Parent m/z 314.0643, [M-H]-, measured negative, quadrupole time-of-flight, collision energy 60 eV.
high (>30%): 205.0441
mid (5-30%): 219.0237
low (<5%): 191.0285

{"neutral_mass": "315.0711", "candidate_formulas": "C9H18NO9P (-1.1 ppm), C12H17N3O3S2 (+1.4 ppm), C13H10FN7S (+4.2 ppm), C13H18NO4PS (+6.9 ppm); 58 CHNOPSFCl formulas within 10 ppm", "formula": "C12H17N3O3S2", "groups": "sulfonamide; thiophene; pyrimidine", "smiles": "CNS(=O)(=O)Cc1nc2sc(C(C)(C)C)cc2c(=O)[nH]1"}
